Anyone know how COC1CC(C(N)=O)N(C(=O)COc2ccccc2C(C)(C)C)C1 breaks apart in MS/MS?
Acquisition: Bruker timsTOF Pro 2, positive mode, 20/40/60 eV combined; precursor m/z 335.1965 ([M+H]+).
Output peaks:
68.0500 9 C4H6N+
91.0545 47 C7H7+
100.0760 15 C5H10NO+
107.0494 9 C7H7O+
121.0652 52
135.0810 5 C9H11O+
163.1120 8 C11H15O+
187.1124 7
230.1547 11 C15H20NO+
234.1130 11 C13H16NO3+
262.1803 13 C16H24NO2+
290.1757 100 C17H24NO3+
